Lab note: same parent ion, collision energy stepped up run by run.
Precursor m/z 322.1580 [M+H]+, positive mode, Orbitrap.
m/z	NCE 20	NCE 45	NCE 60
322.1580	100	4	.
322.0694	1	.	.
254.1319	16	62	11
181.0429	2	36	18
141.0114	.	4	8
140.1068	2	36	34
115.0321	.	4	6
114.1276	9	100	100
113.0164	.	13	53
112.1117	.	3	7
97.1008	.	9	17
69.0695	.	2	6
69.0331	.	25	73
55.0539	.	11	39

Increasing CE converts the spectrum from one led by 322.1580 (C16H24N3O2S+) to one led by 114.1276 (C7H16N+).
Formula: C16H23N3O2S
Smiles: s1cc(CC(=O)N2CCCCC2CC)nc1NC(=O)C1CC1
